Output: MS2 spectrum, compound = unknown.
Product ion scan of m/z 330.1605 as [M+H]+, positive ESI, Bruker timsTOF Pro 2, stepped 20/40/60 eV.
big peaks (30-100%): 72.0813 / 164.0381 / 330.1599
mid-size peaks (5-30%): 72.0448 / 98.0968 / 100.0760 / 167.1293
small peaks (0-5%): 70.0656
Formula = C13H23N5O3S
Smiles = n1(CC2CCCN(S(=O)(=O)C(C)C(=O)N(C)C)C2)cncn1
Name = N,N-dimethyl-2-({3-[(1H-1,2,4-triazol-1-yl)methyl]piperidin-1-yl}sulfonyl)propanamide
